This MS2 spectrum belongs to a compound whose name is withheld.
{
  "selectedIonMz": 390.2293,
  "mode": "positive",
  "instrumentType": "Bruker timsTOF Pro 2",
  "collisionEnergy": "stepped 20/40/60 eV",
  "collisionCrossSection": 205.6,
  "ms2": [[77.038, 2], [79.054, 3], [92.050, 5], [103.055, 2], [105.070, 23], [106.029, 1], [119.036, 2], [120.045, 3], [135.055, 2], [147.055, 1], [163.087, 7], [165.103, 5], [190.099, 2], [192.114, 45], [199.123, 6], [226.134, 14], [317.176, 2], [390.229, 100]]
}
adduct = [M+H]+
neutral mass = 389.2216
precursor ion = C23H28N5O+
fragments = 226.134 C14H16N3+; 199.123 C13H15N2+; 192.114 C10H14N3O+; 163.087 C9H11N2O+; 105.070 C8H9+
formula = C23H27N5O
rdbe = 13
groups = amide; tertiary amine; benzene ring; pyridine; imidazole
smiles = CN(C)Cc1ccc(C(=O)N2CCc3c(ncn3CCc3ccccc3)C2)cn1
